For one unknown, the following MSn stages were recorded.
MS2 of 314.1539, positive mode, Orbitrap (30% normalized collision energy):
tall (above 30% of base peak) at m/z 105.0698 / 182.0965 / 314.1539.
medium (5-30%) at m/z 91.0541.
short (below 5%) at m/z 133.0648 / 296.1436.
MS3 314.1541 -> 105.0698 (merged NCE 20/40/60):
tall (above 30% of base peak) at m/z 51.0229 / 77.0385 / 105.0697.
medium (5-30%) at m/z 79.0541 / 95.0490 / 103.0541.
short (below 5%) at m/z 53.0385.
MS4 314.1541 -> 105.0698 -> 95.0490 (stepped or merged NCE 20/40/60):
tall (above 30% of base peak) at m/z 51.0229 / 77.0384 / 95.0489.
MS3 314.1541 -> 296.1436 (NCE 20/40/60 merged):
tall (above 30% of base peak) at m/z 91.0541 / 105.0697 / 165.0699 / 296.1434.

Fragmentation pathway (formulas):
C22H20NO+ -(C14H11NO)-> C8H9+
C22H20NO+ -(H2O)-> C22H18N+
Adduct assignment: [M+H]+. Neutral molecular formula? C22H19NO. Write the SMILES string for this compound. O=C(CCc1ccccc1)Nc1ccc2c(c1)Cc1ccccc1-2. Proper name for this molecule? N-(9H-fluoren-2-yl)-3-phenylpropanamide.
